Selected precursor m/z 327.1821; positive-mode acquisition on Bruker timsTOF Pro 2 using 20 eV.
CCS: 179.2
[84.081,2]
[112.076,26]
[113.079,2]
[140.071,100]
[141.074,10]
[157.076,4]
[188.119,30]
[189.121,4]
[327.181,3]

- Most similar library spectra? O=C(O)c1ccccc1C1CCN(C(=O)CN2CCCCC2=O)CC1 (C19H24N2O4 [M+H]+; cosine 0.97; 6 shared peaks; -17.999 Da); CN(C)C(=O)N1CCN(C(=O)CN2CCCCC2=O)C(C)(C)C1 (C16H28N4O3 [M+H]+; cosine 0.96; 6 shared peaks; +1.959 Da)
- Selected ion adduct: [M+H]+
- Monoisotopic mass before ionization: 326.1743
- Formulas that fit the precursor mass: C18H22N4O2 (+1.7 ppm), C14H30O6S (-4.6 ppm), C13H28FN2O4P (-6.9 ppm), C16H21F3N4 (+9.2 ppm); 34 CHNOPSFCl formulas within 10 ppm
- What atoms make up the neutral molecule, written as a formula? C18H22N4O2
- Annotated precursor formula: C18H23N4O2+
- Hallmark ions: 84.081 = tetrahydropyridinium (piperidine type)
- What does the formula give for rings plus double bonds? 10
- Substructures: amide; lactam; benzene ring; pyrazole
- SMILES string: CN(Cc1cc(-c2ccccc2)[nH]n1)C(=O)CN1CCCCC1=O
